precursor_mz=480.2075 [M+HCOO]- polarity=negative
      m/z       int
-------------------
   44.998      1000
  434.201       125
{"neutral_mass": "435.2093", "formula": "C24H29N5OS", "precursor_ion": "C25H30N5O3S-", "fragments": "434.201 C24H28N5OS-", "name": "N-(1-METHYLPIPERIDIN-4-YL)-1-{5-PHENYL-[1,3]THIAZOLO[5,4-B]PYRIDIN-2-YL}PIPERIDINE-4-CARBOXAMIDE", "smiles": "CN1CCC(NC(=O)C2CCN(c3nc4ccc(-c5ccccc5)nc4s3)CC2)CC1", "instrument": "Orbitrap ID-X", "collision_energy": "20% (normalized)"}
